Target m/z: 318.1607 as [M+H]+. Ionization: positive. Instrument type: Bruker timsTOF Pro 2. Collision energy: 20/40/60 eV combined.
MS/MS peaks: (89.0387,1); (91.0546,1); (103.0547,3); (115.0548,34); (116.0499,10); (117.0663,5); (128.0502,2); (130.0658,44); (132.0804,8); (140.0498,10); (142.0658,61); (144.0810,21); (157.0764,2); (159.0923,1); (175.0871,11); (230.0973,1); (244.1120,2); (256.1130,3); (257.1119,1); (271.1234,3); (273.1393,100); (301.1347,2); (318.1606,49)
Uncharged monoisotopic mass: 317.1528. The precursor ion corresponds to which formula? C20H20N3O+. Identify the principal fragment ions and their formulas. 273.1393 C19H17N2+; 142.0658 C10H8N+; 130.0658 C9H8N+. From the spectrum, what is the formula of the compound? C20H19N3O. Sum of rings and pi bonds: 13. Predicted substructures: amide, tertiary amine, benzene ring, pyridine. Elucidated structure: NC(=O)C1c2ccccc2CCN1Cc1ccc2ccccc2n1.
